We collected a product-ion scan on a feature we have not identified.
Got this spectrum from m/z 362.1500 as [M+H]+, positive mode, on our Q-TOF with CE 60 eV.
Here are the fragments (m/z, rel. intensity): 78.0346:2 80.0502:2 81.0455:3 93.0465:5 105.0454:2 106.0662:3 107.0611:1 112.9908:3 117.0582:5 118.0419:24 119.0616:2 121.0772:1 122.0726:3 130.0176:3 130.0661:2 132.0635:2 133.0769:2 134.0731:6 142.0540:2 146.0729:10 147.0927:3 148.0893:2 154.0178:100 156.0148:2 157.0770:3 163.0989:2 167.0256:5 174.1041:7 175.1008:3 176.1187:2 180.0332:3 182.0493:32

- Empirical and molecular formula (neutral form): C16H20ClN7O
- Which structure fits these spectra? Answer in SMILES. C1(Nc2ncncc2Cl)CCN(c2nc(C(=O)NC)nc(C)c2C)C1
- Title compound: 4-[(3R)-3-[(5-chloropyrimidin-4-yl)amino]pyrrolidin-1-yl]-N,5,6-trimethylpyrimidine-2-carboxamide
